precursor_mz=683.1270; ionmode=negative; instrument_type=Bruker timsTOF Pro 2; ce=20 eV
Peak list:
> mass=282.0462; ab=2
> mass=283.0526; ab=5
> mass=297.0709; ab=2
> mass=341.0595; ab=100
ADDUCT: [2M-H]-
FORMULA: C17H14N2O4S
